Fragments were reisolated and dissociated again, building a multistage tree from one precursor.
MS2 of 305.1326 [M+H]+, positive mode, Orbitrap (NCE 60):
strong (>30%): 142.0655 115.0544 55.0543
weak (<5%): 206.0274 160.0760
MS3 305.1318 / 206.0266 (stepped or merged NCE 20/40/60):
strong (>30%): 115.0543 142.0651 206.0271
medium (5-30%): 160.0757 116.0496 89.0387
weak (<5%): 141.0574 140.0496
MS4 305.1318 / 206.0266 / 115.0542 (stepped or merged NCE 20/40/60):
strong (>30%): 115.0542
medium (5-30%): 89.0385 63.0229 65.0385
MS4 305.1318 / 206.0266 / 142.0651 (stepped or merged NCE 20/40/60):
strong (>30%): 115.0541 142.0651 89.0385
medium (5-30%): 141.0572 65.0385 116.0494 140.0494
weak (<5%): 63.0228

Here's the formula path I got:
C16H21N2O2S+, minus C6H13N gives C10H8NO2S+, minus O2S gives C10H8N+
FORMULA: C16H20N2O2S
SMILES: Cc1ccc2cccc(S(=O)(=O)NC(C)C3CCC3)c2n1
NAME: N-(1-cyclobutylethyl)-2-methylquinoline-8-sulfonamide
